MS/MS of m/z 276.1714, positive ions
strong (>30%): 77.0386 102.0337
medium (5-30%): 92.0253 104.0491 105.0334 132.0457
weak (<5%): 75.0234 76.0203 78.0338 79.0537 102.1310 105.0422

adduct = [M+H]+
candidate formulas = C8H21N9S (+0.2 ppm), C15H21N3O2 (+2.7 ppm), C10H21F4N3O (+7.4 ppm); 9 CHNOPSFCl formulas within 10 ppm
formula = C15H21N3O2
fragments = 132.0457 C8H6NO+, 104.0491 C7H6N+, 102.0337 C7H4N+, 78.0338 C5H4N+, 77.0386 C6H5+
diagnostic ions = 77.0386 = phenyl
smiles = CCCN(CCC)C(=O)NCc1noc2ccccc12
name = 1-[(1,2-benzoxazol-3-yl)methyl]-3,3-dipropylurea
instrument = Bruker timsTOF Pro 2
collision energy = 60 eV
ccs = 166.1
